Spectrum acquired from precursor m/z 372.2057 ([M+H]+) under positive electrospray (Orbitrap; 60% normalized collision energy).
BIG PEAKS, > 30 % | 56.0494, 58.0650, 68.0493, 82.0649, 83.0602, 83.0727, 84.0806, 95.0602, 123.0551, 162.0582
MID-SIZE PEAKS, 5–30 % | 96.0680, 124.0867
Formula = C16H29N5O3S
Smiles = CCN(C1CCN(C(=O)C(c2cncn2C)N(C)C)CC1)S(C)(=O)=O
